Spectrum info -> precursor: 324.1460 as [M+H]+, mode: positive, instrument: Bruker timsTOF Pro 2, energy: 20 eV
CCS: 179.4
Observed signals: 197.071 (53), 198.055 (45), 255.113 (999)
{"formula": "C17H17N5O2", "groups": "amide; benzene ring; pyridine", "smiles": "CC(Cn1cncn1)NC(=O)c1ccc(-c2ccccc2)[nH]c1=O"}
